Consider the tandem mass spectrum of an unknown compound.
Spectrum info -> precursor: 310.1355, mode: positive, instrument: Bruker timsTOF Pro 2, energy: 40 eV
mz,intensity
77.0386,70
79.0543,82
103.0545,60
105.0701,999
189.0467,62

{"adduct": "[M+H]+", "formula": "C18H16FN3O", "smiles": "Cc1cccc(CNC(=O)c2ccn(-c3ccccc3F)n2)c1", "name": "1-(2-fluorophenyl)-N-[(3-methylphenyl)methyl]-1H-pyrazole-3-carboxamide"}
